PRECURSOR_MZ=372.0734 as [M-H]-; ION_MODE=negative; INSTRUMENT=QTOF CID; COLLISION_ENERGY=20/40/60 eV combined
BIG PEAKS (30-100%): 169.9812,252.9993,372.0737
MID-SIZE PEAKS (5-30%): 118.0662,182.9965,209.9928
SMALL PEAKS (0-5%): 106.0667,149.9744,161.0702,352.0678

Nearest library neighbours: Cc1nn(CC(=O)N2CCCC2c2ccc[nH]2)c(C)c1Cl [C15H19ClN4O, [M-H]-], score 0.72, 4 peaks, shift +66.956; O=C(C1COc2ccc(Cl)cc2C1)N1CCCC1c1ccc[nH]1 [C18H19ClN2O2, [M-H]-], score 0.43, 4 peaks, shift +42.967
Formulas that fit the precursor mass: C16H15ClF3N3O2 (+0.5 ppm), C11H13ClFN9O3 (-1.9 ppm), C13H13F2N5O6 (-7.3 ppm); 137 CHNOPSFCl formulas within 10 ppm
Formula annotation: C16H15ClF3N3O2
Formula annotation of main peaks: 252.9993 C8H5ClF3N2O2-, 182.9965 C7H4ClN2O2-, 169.9812 C7H2ClFNO-, 161.0702 C9H9N2O-, 118.0662 C8H8N-
Structure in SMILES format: O=C(c1cnc(OCC(F)(F)F)c(Cl)c1)N1CCCC1c1ccc[nH]1
